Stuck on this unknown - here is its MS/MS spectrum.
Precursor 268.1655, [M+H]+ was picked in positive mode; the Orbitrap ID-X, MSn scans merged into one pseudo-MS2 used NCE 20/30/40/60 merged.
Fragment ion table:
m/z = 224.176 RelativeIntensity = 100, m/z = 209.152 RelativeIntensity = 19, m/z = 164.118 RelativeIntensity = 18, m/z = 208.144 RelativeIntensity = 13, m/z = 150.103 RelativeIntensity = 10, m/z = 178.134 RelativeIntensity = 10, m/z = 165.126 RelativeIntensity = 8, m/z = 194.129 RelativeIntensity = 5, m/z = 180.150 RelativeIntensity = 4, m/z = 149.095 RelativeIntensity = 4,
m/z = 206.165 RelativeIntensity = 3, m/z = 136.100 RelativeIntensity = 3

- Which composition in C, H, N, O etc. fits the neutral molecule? C13H21N3O3
- Which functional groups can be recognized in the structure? carboxylic acid; alcohol; pyrimidine
- Write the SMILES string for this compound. CCN(CCO)c1cc(C(C)(C)C)nc(C(=O)O)n1
